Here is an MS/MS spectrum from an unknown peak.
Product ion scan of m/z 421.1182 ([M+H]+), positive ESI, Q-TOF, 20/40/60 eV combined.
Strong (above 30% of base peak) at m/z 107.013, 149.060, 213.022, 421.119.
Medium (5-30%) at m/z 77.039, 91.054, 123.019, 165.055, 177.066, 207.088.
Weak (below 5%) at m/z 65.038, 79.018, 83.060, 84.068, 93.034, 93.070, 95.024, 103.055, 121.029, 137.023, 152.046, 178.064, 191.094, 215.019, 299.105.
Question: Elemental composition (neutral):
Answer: C18H20N4O6S
Question: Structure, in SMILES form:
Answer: O=C(c1ccc(=O)[nH]n1)N1CCN(S(=O)(=O)c2ccc3c(c2)OCCCO3)CC1
